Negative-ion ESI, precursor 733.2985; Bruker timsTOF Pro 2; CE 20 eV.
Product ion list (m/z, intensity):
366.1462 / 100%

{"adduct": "[2M-H]-", "neutral_mass": "367.1532", "formula": "C20H21N3O4"}
